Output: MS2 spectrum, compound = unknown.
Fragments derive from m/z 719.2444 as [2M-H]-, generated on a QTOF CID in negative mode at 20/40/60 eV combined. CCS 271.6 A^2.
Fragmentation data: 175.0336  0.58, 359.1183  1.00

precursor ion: C34H39N8O6S2-
formula: C17H20N4O3S
groups: methoxy; urea; carbamate; benzene ring; piperidine; thiazole
smiles: COC(=O)N1CCC(NC(=O)Nc2nc(-c3ccccc3)cs2)CC1
